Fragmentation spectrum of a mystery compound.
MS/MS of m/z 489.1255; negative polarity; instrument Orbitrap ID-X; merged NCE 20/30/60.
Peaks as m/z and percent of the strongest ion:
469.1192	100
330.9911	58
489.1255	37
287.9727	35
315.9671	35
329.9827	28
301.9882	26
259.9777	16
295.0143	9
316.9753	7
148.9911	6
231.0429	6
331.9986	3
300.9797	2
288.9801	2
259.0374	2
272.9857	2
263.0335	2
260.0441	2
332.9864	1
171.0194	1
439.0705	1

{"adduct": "[M-H]-", "neutral_mass": "490.1339", "fragments": "469.1192 C24H23Cl2N4O2-; 330.9911 C15H7Cl2N3O2-; 329.9827 C15H6Cl2N3O2-; 315.9671 C14H4Cl2N3O2-; 301.9882 C14H6Cl2N3O-", "neutral_losses": "FH (hydrogen fluoride) to 469.1192", "formula": "C24H25Cl2FN4O2", "rdbe": "13", "smiles": "COc1cc2c(Nc3ccc(Cl)c(Cl)c3F)ncnc2cc1OCC1CC2CN(C)CC2C1", "name": "Tesevatinib"}
